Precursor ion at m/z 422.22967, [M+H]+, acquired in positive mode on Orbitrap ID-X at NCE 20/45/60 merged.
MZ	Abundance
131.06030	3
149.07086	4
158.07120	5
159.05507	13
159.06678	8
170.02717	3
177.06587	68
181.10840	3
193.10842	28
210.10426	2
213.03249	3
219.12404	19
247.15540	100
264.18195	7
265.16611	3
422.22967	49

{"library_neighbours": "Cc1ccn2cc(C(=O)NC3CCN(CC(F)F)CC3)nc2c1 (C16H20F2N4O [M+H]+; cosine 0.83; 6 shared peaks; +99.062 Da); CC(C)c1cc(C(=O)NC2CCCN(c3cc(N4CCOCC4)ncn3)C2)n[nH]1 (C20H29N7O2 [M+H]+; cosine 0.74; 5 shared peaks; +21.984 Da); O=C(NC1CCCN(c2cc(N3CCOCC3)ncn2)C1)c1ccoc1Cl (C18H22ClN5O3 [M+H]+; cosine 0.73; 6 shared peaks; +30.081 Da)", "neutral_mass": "421.2226", "formula": "C22H27N7O2", "fragments": "247.15540 C13H19N4O+, 219.12404 C11H15N4O+, 193.10842 C9H13N4O+", "rdbe": "13", "smiles": "Cc1nc2c(C(=O)NC3CCCN(c4cc(N5CCOCC5)ncn4)C3)cccc2[nH]1"}
